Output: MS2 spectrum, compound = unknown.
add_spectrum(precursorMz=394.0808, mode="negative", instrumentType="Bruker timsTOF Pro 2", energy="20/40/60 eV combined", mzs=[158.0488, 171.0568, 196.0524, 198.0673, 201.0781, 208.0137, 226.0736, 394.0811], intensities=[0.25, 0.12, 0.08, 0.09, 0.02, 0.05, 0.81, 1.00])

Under [M-H]-, neutral M equals 394.0808 + 1.0073 = 395.0881 Da.
172 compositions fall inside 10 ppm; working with C19H17N5OS2 (+1.6 ppm; RDBE 14).
Key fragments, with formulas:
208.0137 C9H8N2S2-, loss of C10H8N3O
171.0568 C10H7N2O-, loss of C9H9N3S2
ID: Cc1ccc(-c2nc(NC(=O)c3ccc(Cc4nnc[nH]4)cc3)sc2C)s1  FORMULA: C19H17N5OS2
